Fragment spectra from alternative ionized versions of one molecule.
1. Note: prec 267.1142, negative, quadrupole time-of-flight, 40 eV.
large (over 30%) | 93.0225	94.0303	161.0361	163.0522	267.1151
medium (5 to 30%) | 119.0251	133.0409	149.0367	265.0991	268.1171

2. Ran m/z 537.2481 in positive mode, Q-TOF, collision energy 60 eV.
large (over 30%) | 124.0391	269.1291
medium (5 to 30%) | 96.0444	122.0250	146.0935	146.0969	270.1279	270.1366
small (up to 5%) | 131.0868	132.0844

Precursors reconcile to 268.1215 from 267.1142 as [M-H]-, 268.1204 from 537.2481 as [2M+H]+.
FORMULA	C16H16N2O2
FRAGMENTS	from the [2M+H]+ precursor, 269.1291 C16H17N2O2+, 146.0969 C10H12N+, 124.0391 C6H6NO2+, 122.0250 C6H4NO2+, 96.0444 C5H6NO+
SMILES	O=C(c1cncc(O)c1)N1CCC(c2ccccc2)C1
